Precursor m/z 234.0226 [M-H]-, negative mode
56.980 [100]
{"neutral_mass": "235.0303", "formula": "C11H9NO3S", "smiles": "COc1ccc(-c2ncc(C(=O)O)s2)cc1", "instrument": "Orbitrap ID-X", "collision_energy": "NCE 60%"}
